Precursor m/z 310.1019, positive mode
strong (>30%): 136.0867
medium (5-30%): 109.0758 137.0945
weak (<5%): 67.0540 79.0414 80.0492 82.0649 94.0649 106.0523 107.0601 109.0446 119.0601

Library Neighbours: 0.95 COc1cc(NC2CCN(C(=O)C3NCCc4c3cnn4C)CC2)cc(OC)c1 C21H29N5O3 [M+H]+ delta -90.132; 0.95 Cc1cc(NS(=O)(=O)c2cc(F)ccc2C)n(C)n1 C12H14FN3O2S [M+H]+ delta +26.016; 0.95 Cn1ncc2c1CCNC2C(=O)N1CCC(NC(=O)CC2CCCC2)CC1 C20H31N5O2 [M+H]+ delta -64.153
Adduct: [M+H]+
Neutral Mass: 309.0947
Formula: C14H16FN3O2S
Fragments: 137.0945 C7H11N3+, 136.0867 C7H10N3+, 109.0758 C6H9N2+
Groups: sulfonamide; benzene ring; pyrazole; aryl fluoride
Smiles: Cc1ccc(S(=O)(=O)Nc2c3c(nn2C)CCC3)c(F)c1
Instrument: Orbitrap ID-X
Collision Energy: NCE 60%
